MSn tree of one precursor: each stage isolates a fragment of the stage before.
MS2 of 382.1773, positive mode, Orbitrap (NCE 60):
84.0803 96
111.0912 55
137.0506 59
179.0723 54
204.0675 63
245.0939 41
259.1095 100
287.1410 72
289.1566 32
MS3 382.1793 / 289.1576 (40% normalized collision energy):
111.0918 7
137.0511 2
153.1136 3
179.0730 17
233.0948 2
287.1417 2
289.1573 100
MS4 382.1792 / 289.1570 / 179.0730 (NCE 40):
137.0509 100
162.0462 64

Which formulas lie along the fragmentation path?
C19H21FN7O+, minus C5H3NO gives C14H18FN6+
Name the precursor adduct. [M+H]+. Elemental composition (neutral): C19H20FN7O. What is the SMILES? Fc1ccc(Nc2nc(NN=Cc3ccco3)nc(N3CCCCC3)n2)cc1.
